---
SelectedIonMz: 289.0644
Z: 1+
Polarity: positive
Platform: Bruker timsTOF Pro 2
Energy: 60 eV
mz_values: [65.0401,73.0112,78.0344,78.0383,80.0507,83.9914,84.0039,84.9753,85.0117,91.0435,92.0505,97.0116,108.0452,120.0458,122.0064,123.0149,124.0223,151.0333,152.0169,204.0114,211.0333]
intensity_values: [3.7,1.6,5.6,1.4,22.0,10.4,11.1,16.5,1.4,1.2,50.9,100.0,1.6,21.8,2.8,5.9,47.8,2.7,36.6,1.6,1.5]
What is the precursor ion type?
[M+H]+
Which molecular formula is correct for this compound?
C14H12N2O3S
Proposed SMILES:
O=C(O)c1ccc(NC(=O)c2csc(C3CC3)n2)cc1
Name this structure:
4-(2-cyclopropyl-1,3-thiazole-4-amido)benzoic acid
